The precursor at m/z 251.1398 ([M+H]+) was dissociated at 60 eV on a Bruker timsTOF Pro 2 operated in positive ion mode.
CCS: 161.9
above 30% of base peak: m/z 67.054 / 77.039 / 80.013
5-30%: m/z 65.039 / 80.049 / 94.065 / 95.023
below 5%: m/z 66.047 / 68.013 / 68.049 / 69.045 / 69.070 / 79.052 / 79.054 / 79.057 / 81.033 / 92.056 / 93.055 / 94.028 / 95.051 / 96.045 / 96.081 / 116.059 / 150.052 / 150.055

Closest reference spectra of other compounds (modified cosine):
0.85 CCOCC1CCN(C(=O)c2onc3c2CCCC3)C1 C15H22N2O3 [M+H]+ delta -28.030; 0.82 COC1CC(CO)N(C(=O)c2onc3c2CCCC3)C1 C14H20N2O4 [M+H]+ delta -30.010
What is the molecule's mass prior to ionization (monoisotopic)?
250.1317
Anyone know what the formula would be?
C13H18N2O3
For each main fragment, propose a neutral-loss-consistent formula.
94.065 C6H8N+, 80.013 C4H2NO+, 67.054 C5H7+
Give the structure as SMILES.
n1oc(C(=O)NC2CC(CO)C2)c2c1CCCC2
Name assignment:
N-[(1r,3r)-3-(hydroxymethyl)cyclobutyl]-4,5,6,7-tetrahydro-2,1-benzoxazole-3-carboxamide
